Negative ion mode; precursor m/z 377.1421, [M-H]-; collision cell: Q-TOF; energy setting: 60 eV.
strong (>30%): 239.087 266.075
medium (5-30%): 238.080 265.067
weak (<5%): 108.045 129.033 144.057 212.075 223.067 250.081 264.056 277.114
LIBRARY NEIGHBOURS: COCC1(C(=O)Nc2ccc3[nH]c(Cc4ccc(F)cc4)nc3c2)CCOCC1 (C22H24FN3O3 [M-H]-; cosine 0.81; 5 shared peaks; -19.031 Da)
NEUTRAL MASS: 378.1492
CANDIDATE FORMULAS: C21H19FN4O2 (+0.5 ppm), C13H23FN6O4S (+2.2 ppm), C12H25ClF2N4O5 (+3.2 ppm), C10H21F3N6O6 (+5.0 ppm), C16H22N6O3S (+5.2 ppm); 112 CHNOPSFCl formulas within 10 ppm
FORMULA: C21H19FN4O2
FRAGMENTS: 266.075 C15H9FN3O-, 238.080 C14H9FN3-, 144.057 C8H6N3-
GROUPS: amide, nitrile, benzene ring, imidazole, aryl fluoride
SMILES: N#CC1(C(=O)Nc2ccc3[nH]c(Cc4ccc(F)cc4)nc3c2)CCOCC1
